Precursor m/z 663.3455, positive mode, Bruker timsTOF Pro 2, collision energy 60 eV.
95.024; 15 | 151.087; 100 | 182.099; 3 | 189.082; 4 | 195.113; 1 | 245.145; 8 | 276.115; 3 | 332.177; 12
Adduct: [2M+H]+
Formula: C18H22FN3O2
Smiles: CC(C)Cn1cc(C(=O)N2CCOC(c3cccc(F)c3)C2)cn1
